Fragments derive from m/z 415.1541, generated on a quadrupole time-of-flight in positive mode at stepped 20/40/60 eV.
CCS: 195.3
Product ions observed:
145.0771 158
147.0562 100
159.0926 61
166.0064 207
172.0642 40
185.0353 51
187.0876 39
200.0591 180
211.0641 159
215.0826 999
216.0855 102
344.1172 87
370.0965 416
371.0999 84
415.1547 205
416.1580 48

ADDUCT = [M+H]+
FORMULA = C21H23ClN4O3
SMILES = CCNC(=O)c1ccc(Cl)cc1NCC(=O)N1c2ccccc2NC(=O)CC1C
